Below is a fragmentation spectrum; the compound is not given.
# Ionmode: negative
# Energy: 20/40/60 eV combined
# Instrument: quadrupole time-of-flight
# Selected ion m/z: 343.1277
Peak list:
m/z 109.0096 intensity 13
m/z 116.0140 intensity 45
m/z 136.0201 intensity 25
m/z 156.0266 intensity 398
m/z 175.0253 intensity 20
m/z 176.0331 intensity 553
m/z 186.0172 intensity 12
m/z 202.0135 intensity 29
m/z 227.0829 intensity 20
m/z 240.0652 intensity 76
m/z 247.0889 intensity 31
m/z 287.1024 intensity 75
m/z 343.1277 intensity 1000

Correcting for [M-H]-, the parent compound comes out at 343.1277 + 1.0073 = 344.1350 Da.
Of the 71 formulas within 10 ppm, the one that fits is C16H19F3N2O3 (+0.6 ppm, RDBE 7).
Diagnostic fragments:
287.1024 C13H14F3N2O2-, loss of C3H4O
240.0652 C12H9F3NO-, loss of C4H9NO2
176.0331 C7H5F3NO-, loss of C9H13NO2
156.0266 C7H4F2NO-, loss of C9H14FNO2
116.0140 C7H2NO-, loss of C9H16F3NO2
Fragment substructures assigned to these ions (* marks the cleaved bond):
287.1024 *N1CCCC(C(=O)Nc2cc(C(F)(F)F)ccc2O)C1
176.0331 *Nc1cc(C(F)(F)F)ccc1O
Structure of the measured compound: N-[2-hydroxy-5-(trifluoromethyl)phenyl]-1-propanoylpiperidine-3-carboxamide, C16H19F3N2O3, CCC(=O)N1CCCC(C(=O)Nc2cc(C(F)(F)F)ccc2O)C1.
